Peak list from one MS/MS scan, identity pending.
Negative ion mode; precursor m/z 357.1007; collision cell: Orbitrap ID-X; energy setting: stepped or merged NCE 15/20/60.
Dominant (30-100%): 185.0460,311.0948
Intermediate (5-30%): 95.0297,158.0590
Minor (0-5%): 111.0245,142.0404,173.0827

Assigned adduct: [M+HCOO]-. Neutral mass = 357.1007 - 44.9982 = 312.1025 Da.
Elemental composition C16H13FN4O2 (+0.8 ppm, RDBE 12), picked from 23 formulas within 5 ppm.
Breaking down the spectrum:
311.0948 C16H12FN4O2-, loss of formic acid from the adduct (CH2O2)
185.0460 C9H5N4O-, loss of C8H9FO3
95.0297 C6H4F-, loss of C11H10N4O4
With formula C16H13FN4O2, the structure that explains the spectrum is COc1ccc(F)cc1C(=O)Nc1cccc(-c2ncn[nH]2)c1.
